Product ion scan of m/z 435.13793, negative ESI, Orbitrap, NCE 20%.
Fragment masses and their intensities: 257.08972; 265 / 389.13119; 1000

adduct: [M+HCOO]-
neutral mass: 390.1400
formula: C15H18N8O5
fragments: 389.13119 C15H17N8O5-
class: Nucleosides, nucleotides, and analogues / Purine nucleosides
smiles: c1(-n2cc(C(=O)NC)cn2)nc(N)c2ncn(C3OC(CO)C(O)C3O)c2n1
name: Regadenoson
